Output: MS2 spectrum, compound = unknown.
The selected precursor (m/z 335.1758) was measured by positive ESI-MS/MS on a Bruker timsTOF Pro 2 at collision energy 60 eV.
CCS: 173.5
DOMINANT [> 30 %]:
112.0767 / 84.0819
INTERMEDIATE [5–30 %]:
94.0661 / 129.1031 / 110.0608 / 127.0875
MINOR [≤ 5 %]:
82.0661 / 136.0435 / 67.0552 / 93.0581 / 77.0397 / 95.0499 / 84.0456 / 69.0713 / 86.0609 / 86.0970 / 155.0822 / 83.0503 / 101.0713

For [M+H]+ the neutral molecule weighs 335.1758 - 1.0073 = 334.1685.
Of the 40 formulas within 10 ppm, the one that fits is C13H26N4O4S (+3.1 ppm, RDBE 3).
Annotated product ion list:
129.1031 C6H13N2O+, loss of C7H14N2O3S
127.0875 C6H11N2O+, loss of C7H16N2O3S
112.0767 C6H10NO+, loss of C7H17N3O3S
110.0608 C6H8NO+, loss of C7H19N3O3S
94.0661 C6H8N+, loss of C7H19N3O4S
84.0819 C5H10N+, loss of C8H17N3O4S; tetrahydropyridinium (piperidine type)
82.0661 C5H8N+, loss of C8H19N3O4S
Bond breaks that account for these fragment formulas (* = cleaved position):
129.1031 *N1CCC(C(N)=O)CC1
127.0875 *N1CCC(C(N)=O)CC1
82.0661 *C1CCN(*)CC1
These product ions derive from CCN(CCCNC(=O)N1CCC(C(N)=O)CC1)S(C)(=O)=O, molecular formula C13H26N4O4S.
